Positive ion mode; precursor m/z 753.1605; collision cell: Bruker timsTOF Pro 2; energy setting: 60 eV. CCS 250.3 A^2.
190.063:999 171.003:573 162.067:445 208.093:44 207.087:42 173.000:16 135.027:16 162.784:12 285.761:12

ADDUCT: [2M+H]+
FORMULA: C17H17ClN4O2S
FRAGMENTS: 171.003 C8H8ClS+; 162.067 C8H8N3O+
SMILES: n1ccc2[nH]c(C)c(CC(=O)NC3CCCc4sc(Cl)cc43)c(=O)n12
